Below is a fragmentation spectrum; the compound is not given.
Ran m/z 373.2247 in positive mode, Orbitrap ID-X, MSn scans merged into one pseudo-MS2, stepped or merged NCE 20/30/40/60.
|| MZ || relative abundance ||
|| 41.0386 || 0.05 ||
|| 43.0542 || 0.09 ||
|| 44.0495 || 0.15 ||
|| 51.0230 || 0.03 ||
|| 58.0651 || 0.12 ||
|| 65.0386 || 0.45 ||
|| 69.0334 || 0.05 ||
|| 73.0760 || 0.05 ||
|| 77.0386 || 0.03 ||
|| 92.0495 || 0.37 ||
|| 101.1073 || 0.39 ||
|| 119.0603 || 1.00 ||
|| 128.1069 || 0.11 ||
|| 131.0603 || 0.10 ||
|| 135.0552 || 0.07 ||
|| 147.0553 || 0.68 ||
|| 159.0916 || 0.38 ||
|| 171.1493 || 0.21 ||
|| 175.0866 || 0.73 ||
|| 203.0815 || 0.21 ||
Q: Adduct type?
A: [M+H]+
Q: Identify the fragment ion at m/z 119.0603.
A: C7H7N2+
Q: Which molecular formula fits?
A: C20H28N4O3
Q: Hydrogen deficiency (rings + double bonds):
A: 9
Q: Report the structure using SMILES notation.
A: CC(C)C(=O)N1CCCN(C(=O)Nc2ccccc2N2CCCC2=O)CC1
